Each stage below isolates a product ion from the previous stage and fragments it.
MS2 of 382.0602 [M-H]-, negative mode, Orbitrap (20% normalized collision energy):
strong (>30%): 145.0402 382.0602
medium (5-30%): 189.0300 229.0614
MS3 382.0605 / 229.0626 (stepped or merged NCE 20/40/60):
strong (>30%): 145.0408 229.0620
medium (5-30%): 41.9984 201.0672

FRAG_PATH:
C19H13ClN3O4-, minus C7H4ClNO gives C12H9N2O3-
FORMULA	C19H14ClN3O4
SMILES	O=C(OC1CCN(c2ccccc2Cl)C1=O)c1n[nH]c(=O)c2ccccc12
